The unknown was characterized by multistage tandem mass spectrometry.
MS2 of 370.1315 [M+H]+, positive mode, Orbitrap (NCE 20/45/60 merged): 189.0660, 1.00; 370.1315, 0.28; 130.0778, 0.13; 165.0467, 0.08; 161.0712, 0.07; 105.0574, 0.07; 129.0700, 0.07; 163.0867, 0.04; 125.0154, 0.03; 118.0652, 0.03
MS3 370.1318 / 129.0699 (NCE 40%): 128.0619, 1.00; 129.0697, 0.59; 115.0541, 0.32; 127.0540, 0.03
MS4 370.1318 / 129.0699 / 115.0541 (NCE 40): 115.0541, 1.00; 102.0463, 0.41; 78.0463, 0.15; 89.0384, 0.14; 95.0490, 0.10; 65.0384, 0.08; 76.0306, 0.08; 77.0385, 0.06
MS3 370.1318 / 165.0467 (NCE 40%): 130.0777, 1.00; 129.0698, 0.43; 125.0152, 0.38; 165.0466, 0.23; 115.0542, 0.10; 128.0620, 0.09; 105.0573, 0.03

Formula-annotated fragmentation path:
C20H21ClN3O2+, minus C10H12ClN3O2 gives C10H9+, minus CH2 gives C9H7+
C20H21ClN3O2+, minus C10H11N3O2 gives C10H10Cl+
formula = C20H20ClN3O2
smiles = O=C1NCCN1c1ccc(C(=O)N2CCCC2c2cccc(Cl)c2)cc1
